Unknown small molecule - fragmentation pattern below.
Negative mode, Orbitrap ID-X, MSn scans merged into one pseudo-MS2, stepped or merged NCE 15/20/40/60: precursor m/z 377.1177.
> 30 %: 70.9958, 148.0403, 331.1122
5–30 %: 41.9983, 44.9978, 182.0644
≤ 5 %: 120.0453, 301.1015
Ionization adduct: [M+HCOO]-
Neutral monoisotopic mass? 332.1195
Elemental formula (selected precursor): C18H21N2O5S-
For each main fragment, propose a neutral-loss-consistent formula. 331.1122 C17H19N2O3S-; 148.0403 C8H6NO2-; 41.9983 CNO-
Which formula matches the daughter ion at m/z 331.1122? C17H19N2O3S-
Losses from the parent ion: CH2O2 (formic acid from the adduct) to 331.1122
Any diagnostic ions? 41.9983 = cyanate
Which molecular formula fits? C17H20N2O3S
Note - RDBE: 9
functional_groups: amide; phenol; benzene ring; thiazole
Structure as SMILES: Cc1nc(C2CCCOC2)sc1C(=O)NCc1cccc(O)c1
